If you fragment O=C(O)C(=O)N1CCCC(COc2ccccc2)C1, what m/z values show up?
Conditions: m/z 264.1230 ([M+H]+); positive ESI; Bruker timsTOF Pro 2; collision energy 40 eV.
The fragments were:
77.040	49	C6H5+
79.056	28	C6H7+
81.071	23	C6H9+
82.030	16	C4H4NO+
91.055	18	C7H7+
96.082	31	C6H10N+
107.050	100	C7H7O+
124.077	20	C7H10NO+
